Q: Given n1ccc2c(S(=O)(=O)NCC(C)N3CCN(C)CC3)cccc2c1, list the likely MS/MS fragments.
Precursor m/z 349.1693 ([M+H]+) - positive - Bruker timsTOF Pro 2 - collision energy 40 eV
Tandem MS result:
98.0846:12 98.0969:19 101.1079:32 127.1240:19 128.0501:100 141.1393:35 192.0114:23 249.0689:14
Collision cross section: 179.9
